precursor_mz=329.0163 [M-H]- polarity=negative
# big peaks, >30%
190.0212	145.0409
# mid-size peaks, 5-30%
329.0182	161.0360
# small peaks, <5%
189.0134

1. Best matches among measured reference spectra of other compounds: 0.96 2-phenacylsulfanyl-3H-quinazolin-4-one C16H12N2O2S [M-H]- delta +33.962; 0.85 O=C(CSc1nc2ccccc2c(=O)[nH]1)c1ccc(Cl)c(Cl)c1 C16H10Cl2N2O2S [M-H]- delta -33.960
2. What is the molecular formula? C16H11ClN2O2S
3. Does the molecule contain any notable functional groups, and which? ketone, thioether, benzene ring, pyrimidine, aryl chloride
4. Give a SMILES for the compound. O=C(CSc1nc(=O)c2ccccc2[nH]1)c1ccc(Cl)cc1
5. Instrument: Orbitrap ID-X
6. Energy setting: NCE 30
